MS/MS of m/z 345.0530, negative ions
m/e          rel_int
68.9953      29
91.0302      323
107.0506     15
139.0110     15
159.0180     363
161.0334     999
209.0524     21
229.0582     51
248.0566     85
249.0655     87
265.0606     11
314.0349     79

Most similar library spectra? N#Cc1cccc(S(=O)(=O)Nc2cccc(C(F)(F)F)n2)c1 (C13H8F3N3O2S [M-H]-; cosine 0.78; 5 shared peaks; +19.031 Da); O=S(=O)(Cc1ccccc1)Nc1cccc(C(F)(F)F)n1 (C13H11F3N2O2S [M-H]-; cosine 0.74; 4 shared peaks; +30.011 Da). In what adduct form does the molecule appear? [M-H]-. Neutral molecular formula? C14H13F3N2O3S. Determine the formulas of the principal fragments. 161.0334 C6H4F3N2-; 159.0180 C6H2F3N2-; 91.0302 C5H3N2-. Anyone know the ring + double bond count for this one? 8. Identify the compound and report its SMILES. COCc1cccc(S(=O)(=O)Nc2cccc(C(F)(F)F)n2)c1. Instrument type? Bruker timsTOF Pro 2. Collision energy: 60 eV. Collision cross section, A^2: 170.9.
